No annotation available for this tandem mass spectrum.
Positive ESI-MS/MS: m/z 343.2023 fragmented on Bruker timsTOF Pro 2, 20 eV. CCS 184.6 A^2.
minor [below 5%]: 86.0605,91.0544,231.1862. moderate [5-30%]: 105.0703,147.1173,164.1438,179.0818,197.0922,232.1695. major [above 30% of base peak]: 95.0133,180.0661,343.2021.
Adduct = [M+H]+
Formula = C20H26N2O3
Smiles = CC(C)(c1ccccc1)C(C)NC(=O)CCCNC(=O)c1ccco1
Name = 4-[(furan-2-yl)formamido]-N-(3-methyl-3-phenylbutan-2-yl)butanamide
